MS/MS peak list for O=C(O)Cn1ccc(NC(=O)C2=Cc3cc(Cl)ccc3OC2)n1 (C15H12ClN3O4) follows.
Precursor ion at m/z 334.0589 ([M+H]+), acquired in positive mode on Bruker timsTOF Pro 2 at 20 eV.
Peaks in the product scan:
Intense, over 30%: m/z 193.006; 334.059
Moderate, 5 to 30%: m/z 122.036; 168.041; 280.049; 288.054; 316.049
Faint, up to 5%: m/z 167.027; 270.043
